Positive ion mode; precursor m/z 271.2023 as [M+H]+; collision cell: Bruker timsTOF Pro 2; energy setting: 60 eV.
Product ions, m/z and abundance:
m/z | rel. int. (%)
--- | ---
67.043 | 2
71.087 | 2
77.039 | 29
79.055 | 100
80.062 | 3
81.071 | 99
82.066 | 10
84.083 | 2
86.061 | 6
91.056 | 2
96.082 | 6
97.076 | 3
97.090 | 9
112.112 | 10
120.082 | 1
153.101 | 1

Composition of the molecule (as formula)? C14H26N2O3. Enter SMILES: C1(C)(C)C(OCC)CC1N(C)C(=O)C1(N)CC(O)C1.
